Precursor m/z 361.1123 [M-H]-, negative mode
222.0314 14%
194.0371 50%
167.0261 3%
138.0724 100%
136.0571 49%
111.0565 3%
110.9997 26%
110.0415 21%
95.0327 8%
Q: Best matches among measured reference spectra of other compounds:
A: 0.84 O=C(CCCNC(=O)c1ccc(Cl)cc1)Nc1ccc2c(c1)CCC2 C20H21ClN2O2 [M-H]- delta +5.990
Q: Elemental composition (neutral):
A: C19H20ClFN2O2
Q: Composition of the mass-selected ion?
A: C19H19ClFN2O2-
Q: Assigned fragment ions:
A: 222.0314 C11H9ClNO2-, 194.0371 C10H9ClNO-, 138.0724 C8H9FN-, 136.0571 C8H7FN-, 110.0415 C6H5FN-
Q: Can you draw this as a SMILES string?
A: CCN(C(=O)CCCNC(=O)c1ccc(Cl)cc1)c1ccc(F)cc1
Q: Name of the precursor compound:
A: 4-[(4-chlorophenyl)formamido]-N-ethyl-N-(4-fluorophenyl)butanamide
Q: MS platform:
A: Bruker timsTOF Pro 2
Q: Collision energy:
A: 40 eV
Q: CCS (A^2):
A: 183.1
